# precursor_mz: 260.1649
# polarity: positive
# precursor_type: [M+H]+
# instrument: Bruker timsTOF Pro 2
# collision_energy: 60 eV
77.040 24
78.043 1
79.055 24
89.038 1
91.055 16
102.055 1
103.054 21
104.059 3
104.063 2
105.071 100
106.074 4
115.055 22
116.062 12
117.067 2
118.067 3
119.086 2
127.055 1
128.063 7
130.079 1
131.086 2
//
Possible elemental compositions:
C9H21N7S (-1.1 ppm), C16H21NO2 (+1.5 ppm), C13H22FNO3 (-2.9 ppm), C11H22ClN5 (+4.8 ppm), C11H21F4NO (+6.5 ppm); 7 CHNOPSFCl formulas within 10 ppm
Anyone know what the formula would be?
C16H21NO2
Annotated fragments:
128.063 C10H8+; 116.062 C9H8+; 115.055 C9H7+; 105.071 C8H9+; 103.054 C8H7+; 91.055 C7H7+; 79.055 C6H7+; 77.040 C6H5+
Structure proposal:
Cc1ccc(CC(CO)NC(=O)C2CC=CC2)cc1
Identify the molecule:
N-[1-hydroxy-3-(4-methylphenyl)propan-2-yl]cyclopent-3-ene-1-carboxamide
